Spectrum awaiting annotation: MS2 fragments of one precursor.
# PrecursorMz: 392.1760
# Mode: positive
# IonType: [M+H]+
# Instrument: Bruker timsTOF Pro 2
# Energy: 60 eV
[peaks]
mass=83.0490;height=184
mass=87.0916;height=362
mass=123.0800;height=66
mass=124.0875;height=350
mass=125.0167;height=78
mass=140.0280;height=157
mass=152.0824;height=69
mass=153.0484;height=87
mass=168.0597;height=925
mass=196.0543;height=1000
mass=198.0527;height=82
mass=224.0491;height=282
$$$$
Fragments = 224.0491 C9H10N3O2S+, 196.0543 C8H10N3OS+, 168.0597 C7H10N3S+, 153.0484 C7H9N2S+, 140.0280 C5H6N3S+, 125.0167 C5H5N2S+, 87.0916 C4H11N2+, 83.0490 C5H7O+
Formula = C18H25N5O3S
Smiles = CC1CC1C(=O)N1CCN(C(=O)Cc2csc(N3CCCNC3=O)n2)CC1
